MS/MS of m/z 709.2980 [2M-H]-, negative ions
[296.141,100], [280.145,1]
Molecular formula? C19H21N3O4
Any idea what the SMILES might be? O=C(O)COc1ccc(C(=O)NC2CCN(c3ccccn3)CC2)cc1
Instrument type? Bruker timsTOF Pro 2
Which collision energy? 60 eV
Collision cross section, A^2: 266.4
